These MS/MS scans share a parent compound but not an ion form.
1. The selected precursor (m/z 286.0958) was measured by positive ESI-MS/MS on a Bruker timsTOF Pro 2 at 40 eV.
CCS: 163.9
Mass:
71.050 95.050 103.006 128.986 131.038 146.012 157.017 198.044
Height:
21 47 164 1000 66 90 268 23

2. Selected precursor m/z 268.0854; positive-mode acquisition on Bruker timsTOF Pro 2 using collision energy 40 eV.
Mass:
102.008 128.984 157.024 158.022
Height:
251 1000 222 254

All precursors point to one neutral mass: 285.0885 from 286.0958 as [M+H]+; 285.0887 from 268.0854 as [M+H-H2O]+.
Question: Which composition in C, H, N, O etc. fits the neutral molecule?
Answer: C12H16ClN3O3
Question: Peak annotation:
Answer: from the [M+H-H2O]+ precursor, 128.984 C4H2ClN2O+
Question: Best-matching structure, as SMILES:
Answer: CCn1ncc(Cl)c1C(=O)NC1(CC(=O)O)CCC1
